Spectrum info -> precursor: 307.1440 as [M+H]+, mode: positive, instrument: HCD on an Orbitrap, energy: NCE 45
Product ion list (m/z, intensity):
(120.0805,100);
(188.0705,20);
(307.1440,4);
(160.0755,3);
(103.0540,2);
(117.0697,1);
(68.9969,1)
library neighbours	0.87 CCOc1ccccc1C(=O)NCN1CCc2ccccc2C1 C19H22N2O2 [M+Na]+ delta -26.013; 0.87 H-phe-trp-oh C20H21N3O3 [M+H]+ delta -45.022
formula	C19H18N2O2
precursor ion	C19H19N2O2+
smiles	c1ccc(C2COC(CC3=NC(c4ccccc4)CO3)=N2)cc1
